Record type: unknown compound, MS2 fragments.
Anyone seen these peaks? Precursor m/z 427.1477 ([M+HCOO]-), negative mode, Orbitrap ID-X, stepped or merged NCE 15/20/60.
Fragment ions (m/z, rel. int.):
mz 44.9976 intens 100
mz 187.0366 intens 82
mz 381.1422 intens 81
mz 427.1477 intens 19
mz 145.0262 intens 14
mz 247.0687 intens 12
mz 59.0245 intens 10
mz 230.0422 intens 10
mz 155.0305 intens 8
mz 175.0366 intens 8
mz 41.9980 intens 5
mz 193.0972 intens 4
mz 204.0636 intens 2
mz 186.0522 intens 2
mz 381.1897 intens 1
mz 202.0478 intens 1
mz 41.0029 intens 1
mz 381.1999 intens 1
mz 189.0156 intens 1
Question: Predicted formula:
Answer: C19H21F3N2O3
Question: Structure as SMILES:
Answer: c1cc(CCNC(=O)NCC(O)c2ccc(C(F)(F)F)cc2)ccc1OC
